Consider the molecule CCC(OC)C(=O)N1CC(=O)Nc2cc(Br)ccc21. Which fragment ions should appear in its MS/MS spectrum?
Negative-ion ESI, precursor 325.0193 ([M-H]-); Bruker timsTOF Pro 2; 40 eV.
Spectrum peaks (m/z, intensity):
**big peaks [above 30% of base peak]** 78.9192 [Br-]
**mid-size peaks [5-30%]** 194.9574 [C7H4BrN2-], 210.9543 [C7H4BrN2O-], 222.9539 [C8H4BrN2O-], 325.0201 [C13H14BrN2O3-]
**small peaks [below 5%]** 297.0239
CCS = 165.3
